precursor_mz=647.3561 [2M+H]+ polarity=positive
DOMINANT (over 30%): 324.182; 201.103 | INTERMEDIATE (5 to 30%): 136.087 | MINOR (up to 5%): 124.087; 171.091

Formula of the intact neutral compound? C18H21N5O. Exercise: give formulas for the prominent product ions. 324.182 C18H22N5O+; 201.103 C12H13N2O+; 136.087 C7H10N3+; 124.087 C6H10N3+. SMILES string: Cn1c(CN2CCOC(c3cccc(C#N)c3)C2)nnc1C1CC1. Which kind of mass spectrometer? Bruker timsTOF Pro 2. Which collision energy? 20/40/60 eV combined. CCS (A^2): 236.8.
